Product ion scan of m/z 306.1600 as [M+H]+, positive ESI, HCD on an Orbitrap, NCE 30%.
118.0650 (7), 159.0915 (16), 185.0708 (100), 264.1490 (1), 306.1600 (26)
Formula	C19H19N3O
Rdbe	12
Smiles	CCc1ccccc1NC(=O)c1cnn(-c2ccccc2)c1C
Name	N-(2-ethylphenyl)-5-methyl-1-phenyl-1H-pyrazole-4-carboxamide
